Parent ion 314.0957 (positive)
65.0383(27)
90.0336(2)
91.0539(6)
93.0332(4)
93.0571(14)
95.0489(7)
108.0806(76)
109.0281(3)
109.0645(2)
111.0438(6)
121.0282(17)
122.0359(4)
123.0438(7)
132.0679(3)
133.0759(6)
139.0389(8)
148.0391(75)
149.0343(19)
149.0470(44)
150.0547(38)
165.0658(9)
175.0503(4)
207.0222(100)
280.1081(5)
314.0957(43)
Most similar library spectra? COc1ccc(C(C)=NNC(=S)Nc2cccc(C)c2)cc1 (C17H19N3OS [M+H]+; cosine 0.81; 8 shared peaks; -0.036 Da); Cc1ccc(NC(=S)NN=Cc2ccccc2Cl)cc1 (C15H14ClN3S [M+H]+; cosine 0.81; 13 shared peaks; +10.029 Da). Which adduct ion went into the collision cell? [M+H]+. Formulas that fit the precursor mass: C16H15N3O2S (-0.2 ppm), C10H21Cl2N5S (-3.3 ppm), C10H18Cl2FN5O (+3.8 ppm), C11H10F3N7O (-4.7 ppm); 26 CHNOPSFCl formulas within 5 ppm. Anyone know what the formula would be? C16H15N3O2S. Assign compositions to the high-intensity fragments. 207.0222 C9H7N2O2S+, 148.0391 C8H6NO2+, 108.0806 C7H10N+. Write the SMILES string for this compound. N(=Cc1ccc2c(c1)OCO2)NC(=S)Nc1cccc(C)c1. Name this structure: 1,3-benzodioxole-5-carbaldehyde N-(3-methylphenyl)thiosemicarbazone. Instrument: Orbitrap ID-X. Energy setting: NCE 20/30/60 merged.
